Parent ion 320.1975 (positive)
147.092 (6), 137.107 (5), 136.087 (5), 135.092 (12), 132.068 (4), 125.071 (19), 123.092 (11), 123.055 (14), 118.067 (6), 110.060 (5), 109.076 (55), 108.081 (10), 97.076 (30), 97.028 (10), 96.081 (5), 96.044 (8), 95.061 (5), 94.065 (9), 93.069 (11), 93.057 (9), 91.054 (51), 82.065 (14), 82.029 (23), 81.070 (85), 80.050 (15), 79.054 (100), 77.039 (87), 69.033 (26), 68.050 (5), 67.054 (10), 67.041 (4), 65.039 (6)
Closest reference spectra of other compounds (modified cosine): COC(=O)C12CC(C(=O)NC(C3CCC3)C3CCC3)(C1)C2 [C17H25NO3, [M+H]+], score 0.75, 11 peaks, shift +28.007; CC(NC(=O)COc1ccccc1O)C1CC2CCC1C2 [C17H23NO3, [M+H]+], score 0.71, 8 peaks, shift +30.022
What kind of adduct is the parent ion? [M+H]+
Formula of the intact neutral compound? C17H25N3O3
Q: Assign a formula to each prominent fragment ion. 81.070 C6H9+, 79.054 C6H7+, 77.039 C6H5+
Best-matching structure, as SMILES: C1(C(=O)N2CC3(CCCOC3)C2)CCOC1c1cnn(C)c1C
Which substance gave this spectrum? 2-[(2S,3S)-2-(1,5-dimethyl-1H-pyrazol-4-yl)oxolane-3-carbonyl]-6-oxa-2-azaspiro[3.5]nonane
Which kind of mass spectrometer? Bruker timsTOF Pro 2
Collision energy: 60 eV
CCS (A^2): 182.9
